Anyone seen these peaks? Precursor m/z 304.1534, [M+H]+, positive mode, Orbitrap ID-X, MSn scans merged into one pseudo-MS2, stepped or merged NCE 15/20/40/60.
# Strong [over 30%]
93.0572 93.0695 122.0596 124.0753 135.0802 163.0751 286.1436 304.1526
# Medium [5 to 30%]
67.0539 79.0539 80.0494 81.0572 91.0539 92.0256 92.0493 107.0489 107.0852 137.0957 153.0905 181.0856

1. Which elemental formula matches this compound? C17H21NO4
2. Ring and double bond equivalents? 8
3. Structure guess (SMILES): COc1ccc(NC(=O)C2CC(=O)OC23CCCCC3)cc1
4. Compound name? N-(4-methoxyphenyl)-2-oxo-1-oxaspiro[4.5]decane-4-carboxamide
